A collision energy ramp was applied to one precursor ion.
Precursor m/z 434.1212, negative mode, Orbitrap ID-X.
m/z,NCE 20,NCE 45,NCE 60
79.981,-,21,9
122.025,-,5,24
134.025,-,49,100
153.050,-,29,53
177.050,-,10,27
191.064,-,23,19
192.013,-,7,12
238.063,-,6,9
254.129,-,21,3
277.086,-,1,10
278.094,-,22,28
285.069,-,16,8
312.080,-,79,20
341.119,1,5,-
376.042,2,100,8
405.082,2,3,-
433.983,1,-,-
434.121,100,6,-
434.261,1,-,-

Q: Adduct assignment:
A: [M-H]-
Q: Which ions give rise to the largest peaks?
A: 376.042 C16H14N3O4S2-, 191.064 C10H11N2S-, 177.050 C9H9N2S-, 79.981 H2NO2S-
Q: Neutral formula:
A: C20H25N3O4S2
Q: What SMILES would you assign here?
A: CCOc1ccc(OCC)cc1NS(=O)(=O)c1c(C)sc(C)c1-c1cc(C)[nH]n1
